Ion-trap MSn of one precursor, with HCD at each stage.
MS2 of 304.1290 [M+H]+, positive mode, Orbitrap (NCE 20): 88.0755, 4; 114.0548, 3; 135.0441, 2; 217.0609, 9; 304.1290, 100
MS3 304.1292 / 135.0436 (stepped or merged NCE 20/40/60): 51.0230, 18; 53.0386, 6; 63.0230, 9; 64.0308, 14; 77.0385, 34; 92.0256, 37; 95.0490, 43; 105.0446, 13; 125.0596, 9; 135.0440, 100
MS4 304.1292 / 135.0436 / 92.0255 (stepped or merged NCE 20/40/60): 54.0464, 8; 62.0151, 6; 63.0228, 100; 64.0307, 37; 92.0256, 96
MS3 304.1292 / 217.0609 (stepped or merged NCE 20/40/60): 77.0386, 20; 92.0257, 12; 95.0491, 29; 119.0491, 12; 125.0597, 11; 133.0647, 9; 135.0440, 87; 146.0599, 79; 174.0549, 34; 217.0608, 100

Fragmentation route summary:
C15H18N3O4+, minus C4H9NO gives C11H9N2O3+
Q: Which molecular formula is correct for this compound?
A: C15H17N3O4
Q: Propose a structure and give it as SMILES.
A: COc1ccc(-c2nnc(CC(=O)N3CCOCC3)o2)cc1
Q: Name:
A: 2-[5-(4-METHOXYPHENYL)-1,3,4-OXADIAZOL-2-YL]-1-(MORPHOLIN-4-YL)ETHAN-1-ONE
